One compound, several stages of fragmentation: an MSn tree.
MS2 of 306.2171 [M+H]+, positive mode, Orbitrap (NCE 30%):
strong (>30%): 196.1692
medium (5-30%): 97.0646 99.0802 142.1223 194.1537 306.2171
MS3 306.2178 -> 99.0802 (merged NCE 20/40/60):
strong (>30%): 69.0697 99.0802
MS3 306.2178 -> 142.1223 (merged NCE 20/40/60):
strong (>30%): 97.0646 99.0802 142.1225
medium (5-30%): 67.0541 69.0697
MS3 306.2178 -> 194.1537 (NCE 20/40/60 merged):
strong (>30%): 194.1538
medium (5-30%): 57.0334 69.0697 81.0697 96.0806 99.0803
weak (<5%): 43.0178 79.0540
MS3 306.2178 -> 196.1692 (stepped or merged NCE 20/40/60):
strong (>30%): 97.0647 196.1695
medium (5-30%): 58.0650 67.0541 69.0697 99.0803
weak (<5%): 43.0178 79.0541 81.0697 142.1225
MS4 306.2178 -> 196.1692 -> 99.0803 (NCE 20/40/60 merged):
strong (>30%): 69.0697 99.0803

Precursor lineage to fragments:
C17H28N3O2+ -(C11H17N3O)-> C6H11O+
C17H28N3O2+ -(C9H12N2O)-> C8H16NO+
C17H28N3O2+ -(C5H8N2O)-> C12H20NO+
C17H28N3O2+ -(C5H6N2O)-> C12H22NO+ -(C6H11N)-> C6H11O+
{"formula": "C17H27N3O2", "smiles": "Cc1cnc(OCC2CCCN(CC3CCOCC3)C2)nc1"}
